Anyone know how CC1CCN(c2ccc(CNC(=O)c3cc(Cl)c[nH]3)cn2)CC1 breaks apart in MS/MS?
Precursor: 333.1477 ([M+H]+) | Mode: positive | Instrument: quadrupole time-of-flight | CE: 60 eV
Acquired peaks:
INTENSE: 107.0608 [C6H7N2+] 136.0873 [C7H10N3+] 162.1029 [C9H12N3+] 176.1191 [C10H14N3+] 204.1498 [C12H18N3+] 206.1657 [C12H20N3+] | MODERATE: 133.0763 [C8H9N2+] 162.0664 [C8H8N3O+]
Collision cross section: 189.0
